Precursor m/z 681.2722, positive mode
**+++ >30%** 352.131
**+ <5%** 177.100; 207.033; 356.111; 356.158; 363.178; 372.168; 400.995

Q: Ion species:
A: [2M+Na]+
Q: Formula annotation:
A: C14H23N3O4S
Q: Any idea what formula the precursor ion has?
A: C28H46N6NaO8S2+
Q: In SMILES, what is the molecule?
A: CCn1nccc1S(=O)(=O)N1CCOCC1C1CCCC1O
Q: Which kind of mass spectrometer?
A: Bruker timsTOF Pro 2
Q: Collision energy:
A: 60 eV
Q: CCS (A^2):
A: 249.5
